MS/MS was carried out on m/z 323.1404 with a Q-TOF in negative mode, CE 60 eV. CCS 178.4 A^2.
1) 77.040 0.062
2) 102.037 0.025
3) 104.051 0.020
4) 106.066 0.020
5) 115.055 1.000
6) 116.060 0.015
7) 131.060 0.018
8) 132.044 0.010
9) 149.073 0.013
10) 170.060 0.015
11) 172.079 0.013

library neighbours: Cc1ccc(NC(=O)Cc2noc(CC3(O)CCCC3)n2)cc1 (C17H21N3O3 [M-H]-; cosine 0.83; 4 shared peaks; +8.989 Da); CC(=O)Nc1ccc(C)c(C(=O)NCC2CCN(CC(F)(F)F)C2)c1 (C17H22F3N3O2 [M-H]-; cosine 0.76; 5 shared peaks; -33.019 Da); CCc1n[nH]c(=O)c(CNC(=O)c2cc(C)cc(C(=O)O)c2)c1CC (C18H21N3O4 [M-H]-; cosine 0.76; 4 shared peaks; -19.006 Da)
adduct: [M-H]-
neutral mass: 324.1474
candidate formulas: C19H20N2O3 (+0.9 ppm), C12H26ClN4O2P (-1.6 ppm), C17H25O4P (-4.2 ppm), C14H26FO5P (-7.8 ppm), C16H30Cl2S (+9.7 ppm); 44 CHNOPSFCl formulas within 10 ppm
formula: C19H20N2O3
groups: carboxylic acid; urea; benzene ring
smiles: O=C(NCc1cccc(C(=O)O)c1)NCC1CCc2ccccc21
